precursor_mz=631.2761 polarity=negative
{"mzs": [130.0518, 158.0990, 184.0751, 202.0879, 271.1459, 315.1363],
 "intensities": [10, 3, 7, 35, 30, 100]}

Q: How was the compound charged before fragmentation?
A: [2M-H]-
Q: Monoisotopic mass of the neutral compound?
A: 316.1423
Q: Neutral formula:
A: C17H20N2O4
Q: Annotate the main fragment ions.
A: 315.1363 C17H19N2O4-; 271.1459 C16H19N2O2-; 130.0518 C5H8NO3-
Q: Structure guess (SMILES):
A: O=C(O)C1COCCN1C(=O)CCCc1c[nH]c2ccccc12
Q: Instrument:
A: Bruker timsTOF Pro 2
Q: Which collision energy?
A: stepped 20/40/60 eV
Q: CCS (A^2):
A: 242.6
